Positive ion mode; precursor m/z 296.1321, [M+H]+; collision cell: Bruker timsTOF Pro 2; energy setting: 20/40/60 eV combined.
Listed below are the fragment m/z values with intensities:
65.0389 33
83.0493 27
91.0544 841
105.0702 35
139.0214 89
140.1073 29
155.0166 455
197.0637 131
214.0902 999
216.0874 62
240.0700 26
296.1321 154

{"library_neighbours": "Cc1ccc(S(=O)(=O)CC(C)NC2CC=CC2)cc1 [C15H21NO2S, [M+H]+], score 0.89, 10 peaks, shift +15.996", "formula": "C15H21NO3S", "smiles": "c1(C)ccc(S(=O)(=O)CC(C)NC(=O)CC2CC2)cc1", "name": "2-cyclopropyl-N-[1-(4-methylbenzenesulfonyl)propan-2-yl]acetamide"}
